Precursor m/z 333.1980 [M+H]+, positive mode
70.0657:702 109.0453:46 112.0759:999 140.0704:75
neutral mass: 332.1900
candidate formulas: C12H25FN8S (+0.1 ppm), C19H25FN2O2 (+2.2 ppm), C14H23F3N6 (-8.7 ppm); 27 CHNOPSFCl formulas within 10 ppm
formula: C19H25FN2O2
diagnostic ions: 109.0453 = fluorobenzyl, 70.0657 = pyrrolinium (proline/pyrrolidine immonium)
smiles: CC(=O)N1CCCC1C(=O)NCC1(c2ccc(F)cc2)CCCC1
instrument: Bruker timsTOF Pro 2
collision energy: 40 eV
ccs: 175.5
